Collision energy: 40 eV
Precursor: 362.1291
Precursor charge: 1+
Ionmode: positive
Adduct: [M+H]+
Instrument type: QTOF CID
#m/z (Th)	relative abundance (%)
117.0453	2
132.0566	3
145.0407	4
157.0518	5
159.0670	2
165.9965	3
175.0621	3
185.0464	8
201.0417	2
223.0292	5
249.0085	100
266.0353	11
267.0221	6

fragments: 266.0353 C9H8N5O3S+; 249.0085 C9H5N4O3S+; 185.0464 C9H5N4O+
formula: C16H19N5O3S
groups: amide; sulfonamide; benzene ring
smiles: CC1CCC(NC(=O)c2nc3n(n2)-c2ccccc2S(=O)(=O)N3)CC1
